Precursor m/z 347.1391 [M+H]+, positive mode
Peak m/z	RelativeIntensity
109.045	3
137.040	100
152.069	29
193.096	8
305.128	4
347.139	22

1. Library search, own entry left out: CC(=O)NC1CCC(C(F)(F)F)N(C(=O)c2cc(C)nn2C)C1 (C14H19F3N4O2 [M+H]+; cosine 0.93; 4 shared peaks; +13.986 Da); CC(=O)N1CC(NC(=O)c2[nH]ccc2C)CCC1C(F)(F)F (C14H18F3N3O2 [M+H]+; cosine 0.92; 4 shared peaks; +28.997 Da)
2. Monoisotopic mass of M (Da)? 346.1304
3. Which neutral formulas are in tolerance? C16H18F4N2O2 (+4.0 ppm), C15H29Cl2FOS (+5.2 ppm), C10H26N4O5S2 (-7.6 ppm), C9H24ClN6O4P (+9.6 ppm); 80 CHNOPSFCl formulas within 10 ppm
4. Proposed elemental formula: C16H18F4N2O2
5. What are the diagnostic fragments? 109.045 = fluorobenzyl
6. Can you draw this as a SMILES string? CC(=O)NC1CCC(C(F)(F)F)N(C(=O)c2cc(C)cc(F)c2)C1
7. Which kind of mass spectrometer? Bruker timsTOF Pro 2
8. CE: 20 eV
9. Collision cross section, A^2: 171.2
